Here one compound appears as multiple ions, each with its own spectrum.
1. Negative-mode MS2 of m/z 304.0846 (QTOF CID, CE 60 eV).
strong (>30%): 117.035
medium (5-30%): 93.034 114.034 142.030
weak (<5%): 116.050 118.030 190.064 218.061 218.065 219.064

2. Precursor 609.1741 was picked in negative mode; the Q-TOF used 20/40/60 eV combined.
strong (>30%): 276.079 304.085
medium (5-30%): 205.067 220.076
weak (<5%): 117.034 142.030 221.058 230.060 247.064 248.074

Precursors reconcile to 305.0919 from 304.0846 as [M-H]-; 305.0907 from 609.1741 as [2M-H]-.
FORMULA	C16H11N5O2
FRAGMENTS	from the [M-H]- precursor, 218.061 C15H8NO-; 190.064 C14H8N-; 142.030 C9H4NO-; 117.035 C8H5O-; 114.034 C8H4N-
SMILES	O=C(Nc1cccc(-c2nn[nH]n2)c1)c1cc2ccccc2o1
